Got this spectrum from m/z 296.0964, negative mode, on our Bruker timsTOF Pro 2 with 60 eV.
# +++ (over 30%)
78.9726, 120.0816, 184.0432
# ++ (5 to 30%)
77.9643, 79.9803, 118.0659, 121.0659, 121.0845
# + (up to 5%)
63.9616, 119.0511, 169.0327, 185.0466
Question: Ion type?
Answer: [M-H]-
Question: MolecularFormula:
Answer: C14H19NO4S
Question: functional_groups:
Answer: carboxylic acid; sulfonamide; benzene ring
Question: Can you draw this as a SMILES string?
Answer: O=S(=O)(NC1CCC(C(=O)O)C1)c1ccc(C)c(C)c1
